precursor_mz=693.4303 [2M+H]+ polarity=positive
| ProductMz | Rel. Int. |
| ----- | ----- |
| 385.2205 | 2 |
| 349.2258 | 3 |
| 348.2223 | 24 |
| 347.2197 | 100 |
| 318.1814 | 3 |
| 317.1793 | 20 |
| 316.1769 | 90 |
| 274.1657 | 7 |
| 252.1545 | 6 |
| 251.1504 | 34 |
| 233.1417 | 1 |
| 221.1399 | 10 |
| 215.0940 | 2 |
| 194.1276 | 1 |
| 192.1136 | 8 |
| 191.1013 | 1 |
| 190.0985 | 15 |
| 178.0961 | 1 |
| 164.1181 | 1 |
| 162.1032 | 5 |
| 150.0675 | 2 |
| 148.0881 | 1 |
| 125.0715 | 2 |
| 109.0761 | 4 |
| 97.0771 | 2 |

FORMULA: C17H26N6O2
SMILES: N1(C)C(=O)CC(NCc2noc(C(C)(C)C)n2)C1c1cnn(C)c1C
INSTRUMENT: Bruker timsTOF Pro 2
COLLISION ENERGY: 20/40/60 eV combined
CCS: 276.7
